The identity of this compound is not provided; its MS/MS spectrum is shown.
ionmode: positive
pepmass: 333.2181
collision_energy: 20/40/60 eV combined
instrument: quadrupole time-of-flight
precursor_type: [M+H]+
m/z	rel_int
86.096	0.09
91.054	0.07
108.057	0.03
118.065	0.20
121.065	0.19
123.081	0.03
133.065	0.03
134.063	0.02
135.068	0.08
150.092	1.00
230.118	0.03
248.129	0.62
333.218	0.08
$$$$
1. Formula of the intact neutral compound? C19H28N2O3
2. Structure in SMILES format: COc1ccc(C(CNC(=O)C2(O)CCC2)N2CCCCC2)cc1
